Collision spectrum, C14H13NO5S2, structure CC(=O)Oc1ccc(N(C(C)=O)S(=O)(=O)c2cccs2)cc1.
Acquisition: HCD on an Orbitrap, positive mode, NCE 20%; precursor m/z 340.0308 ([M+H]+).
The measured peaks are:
151.0627|100 = C8H9NO2+
193.0733|32 = C10H11NO3+
176.0706|26 = C10H10NO2+
298.0202|21 = C12H12NO4S2+
340.0303|14 = C14H14NO5S2+
146.9568|8 = C4H3O2S2+
150.0547|7 = C8H8NO2+
130.9619|6 = C4H3OS2+
134.0599|6 = C8H8NO+
108.0443|5
190.0320|5
109.0522|4
